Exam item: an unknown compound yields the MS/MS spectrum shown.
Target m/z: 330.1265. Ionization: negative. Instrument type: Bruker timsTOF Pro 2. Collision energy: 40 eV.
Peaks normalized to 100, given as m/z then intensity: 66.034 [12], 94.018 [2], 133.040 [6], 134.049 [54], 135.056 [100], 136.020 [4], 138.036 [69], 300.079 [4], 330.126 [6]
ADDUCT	[M-H]-
PRECURSOR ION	C17H17FN3O3-
FORMULA	C17H18FN3O3
RDBE	10
SMILES	c1(=O)cc(C(=O)NCc2ccc(OCC)c(F)c2)nc(C2CC2)[nH]1
NAME	2-cyclopropyl-N-[(4-ethoxy-3-fluorophenyl)methyl]-6-oxo-1,6-dihydropyrimidine-4-carboxamide
